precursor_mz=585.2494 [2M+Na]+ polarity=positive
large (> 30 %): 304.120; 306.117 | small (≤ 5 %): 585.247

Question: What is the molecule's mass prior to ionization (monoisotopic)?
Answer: 281.1295
Question: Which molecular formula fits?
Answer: C14H20ClN3O
Question: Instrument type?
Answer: Bruker timsTOF Pro 2
Question: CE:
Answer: 20 eV
Question: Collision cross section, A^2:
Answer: 255.5
